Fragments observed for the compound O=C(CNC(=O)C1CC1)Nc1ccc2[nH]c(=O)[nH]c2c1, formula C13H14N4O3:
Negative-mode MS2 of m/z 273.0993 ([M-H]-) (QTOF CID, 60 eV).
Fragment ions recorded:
MZ: 120.059; 131.048; 147.042; 148.052
Intensity: 25; 10; 100; 26
label: -; -; -; C7H6N3O-
